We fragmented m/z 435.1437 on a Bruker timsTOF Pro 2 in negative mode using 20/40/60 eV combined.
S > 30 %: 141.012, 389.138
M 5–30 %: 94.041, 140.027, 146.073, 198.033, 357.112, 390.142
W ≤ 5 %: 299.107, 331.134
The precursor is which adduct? [M+HCOO]-
Annotated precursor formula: C20H24ClN4O5-
Note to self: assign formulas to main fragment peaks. 389.138 C19H22ClN4O3-, 357.112 C18H18ClN4O2-, 299.107 C16H16ClN4-, 198.033 C9H9ClNO2-, 146.073 C8H8N3-, 141.012 C7H6ClO-, 140.027 C7H7ClN-, 94.041 C4H4N3-
Top-ranked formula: C19H23ClN4O3
Substructure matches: amide; methoxy; aniline nitrogen; benzene ring; pyrrolidine; pyrimidine; aryl chloride
Top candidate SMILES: COC1CC(CNC(=O)COc2ccc(Cl)cc2C)N(c2ccncn2)C1
Any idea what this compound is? 2-(4-chloro-2-methylphenoxy)-N-{[(2S,4S)-4-methoxy-1-(pyrimidin-4-yl)pyrrolidin-2-yl]methyl}acetamide
